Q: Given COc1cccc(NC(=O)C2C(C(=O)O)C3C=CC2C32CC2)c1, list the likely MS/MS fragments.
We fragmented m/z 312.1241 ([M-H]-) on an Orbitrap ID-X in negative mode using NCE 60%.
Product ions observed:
- m=55.0183 i=11.3
- m=99.0082 i=24.7
- m=107.0370 i=9.0
- m=108.0449 i=62.2
- m=134.0241 i=100.0
- m=164.0713 i=7.7
